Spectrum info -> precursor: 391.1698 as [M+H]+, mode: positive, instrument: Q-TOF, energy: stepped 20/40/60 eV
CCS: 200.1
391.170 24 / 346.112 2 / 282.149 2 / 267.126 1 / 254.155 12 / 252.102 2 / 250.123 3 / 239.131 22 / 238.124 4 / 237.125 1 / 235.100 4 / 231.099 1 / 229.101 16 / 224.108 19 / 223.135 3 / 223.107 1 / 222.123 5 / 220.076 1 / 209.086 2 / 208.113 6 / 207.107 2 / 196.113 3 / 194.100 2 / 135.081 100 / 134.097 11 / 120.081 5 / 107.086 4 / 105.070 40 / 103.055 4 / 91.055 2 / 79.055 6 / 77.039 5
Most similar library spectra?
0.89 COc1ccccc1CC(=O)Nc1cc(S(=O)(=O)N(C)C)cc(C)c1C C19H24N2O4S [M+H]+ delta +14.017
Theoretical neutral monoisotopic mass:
390.1613
Formulas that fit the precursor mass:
C20H23F5O2 (+1.8 ppm), C11H31N6O3PS2 (-2.9 ppm), C20H26N2O4S (+3.1 ppm), C14H31FN2O5S2 (-8.5 ppm); 120 CHNOPSFCl formulas within 10 ppm
Composition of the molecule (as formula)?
C20H26N2O4S
Looking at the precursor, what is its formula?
C20H27N2O4S+
Q: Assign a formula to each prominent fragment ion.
254.155 C17H20NO+, 135.081 C9H11O+, 105.070 C8H9+
Neutral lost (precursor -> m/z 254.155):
C3H7NO3S
Which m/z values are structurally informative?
77.039 = phenyl
Which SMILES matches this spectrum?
COc1ccc(C)cc1CC(=O)Nc1cc(S(=O)(=O)N(C)C)cc(C)c1C
What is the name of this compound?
N-[5-(dimethylsulfamoyl)-2,3-dimethylphenyl]-2-(2-methoxy-5-methylphenyl)acetamide
